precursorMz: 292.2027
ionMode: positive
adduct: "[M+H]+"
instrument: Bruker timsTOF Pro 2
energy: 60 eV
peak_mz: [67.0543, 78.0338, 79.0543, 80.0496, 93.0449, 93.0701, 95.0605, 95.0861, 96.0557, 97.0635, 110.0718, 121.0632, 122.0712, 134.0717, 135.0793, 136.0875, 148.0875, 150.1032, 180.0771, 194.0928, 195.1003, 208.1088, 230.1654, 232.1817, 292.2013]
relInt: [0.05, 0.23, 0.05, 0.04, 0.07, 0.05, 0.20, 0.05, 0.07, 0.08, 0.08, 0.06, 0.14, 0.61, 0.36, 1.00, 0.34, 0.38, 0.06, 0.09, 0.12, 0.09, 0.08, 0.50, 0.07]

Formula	C16H25N3O2
Smiles	C1(CCc2nnc3n2CCC(C(=O)OC)C3)CCCCC1
